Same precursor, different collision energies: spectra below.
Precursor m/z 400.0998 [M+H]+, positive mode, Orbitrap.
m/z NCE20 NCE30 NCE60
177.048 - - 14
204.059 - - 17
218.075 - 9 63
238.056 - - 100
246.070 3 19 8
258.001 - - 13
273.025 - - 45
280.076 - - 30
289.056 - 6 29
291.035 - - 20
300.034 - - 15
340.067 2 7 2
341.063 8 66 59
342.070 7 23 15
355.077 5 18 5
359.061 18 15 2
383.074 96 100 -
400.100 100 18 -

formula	C19H18ClN5OS
class	Organoheterocyclic compounds / Thienodiazepines
smiles	Cc1sc2c(c1C)C(c1ccc(Cl)cc1)=NC(CC(N)=O)c1nnc(C)n1-2
